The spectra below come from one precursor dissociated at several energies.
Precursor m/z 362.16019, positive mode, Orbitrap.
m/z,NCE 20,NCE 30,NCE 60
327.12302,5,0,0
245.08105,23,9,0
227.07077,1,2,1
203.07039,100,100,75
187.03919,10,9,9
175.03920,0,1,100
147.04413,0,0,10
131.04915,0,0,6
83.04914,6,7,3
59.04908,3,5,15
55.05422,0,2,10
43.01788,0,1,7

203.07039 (C12H11O3+) is most intense at low collision energy but is overtaken by 175.03920 (C10H7O3+) at high collision energy.
- What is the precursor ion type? [M+NH4]+
- For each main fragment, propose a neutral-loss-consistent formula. 245.08105 C14H13O4+; 203.07039 C12H11O3+; 187.03919 C11H7O3+; 175.03920 C10H7O3+; 59.04908 C3H7O+; 55.05422 C4H7+
- Which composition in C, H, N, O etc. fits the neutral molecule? C19H20O6
- Structure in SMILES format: CC=C(C)C(=O)OC1c2c(ccc3ccc(=O)oc23)OC(C)(C)C1O
- Name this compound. Qianhucoumarin A
